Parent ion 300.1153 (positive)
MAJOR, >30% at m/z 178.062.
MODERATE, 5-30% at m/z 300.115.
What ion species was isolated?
[M+H]+
Which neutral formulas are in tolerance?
C10H22ClN3O3S (+3.3 ppm), C16H14FN3O2 (+3.4 ppm), C19H13N3O (+7.2 ppm), C11H12F3N7 (-8.7 ppm); 32 CHNOPSFCl formulas within 10 ppm
Formula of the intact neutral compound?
C16H14FN3O2
Main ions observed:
178.062 C8H8N3O2+
What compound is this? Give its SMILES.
CC(OC(=O)c1cnc2c(c1)ncn2C)c1ccccc1F
MS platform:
Bruker timsTOF Pro 2
Energy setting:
20 eV
CCS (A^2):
175.5
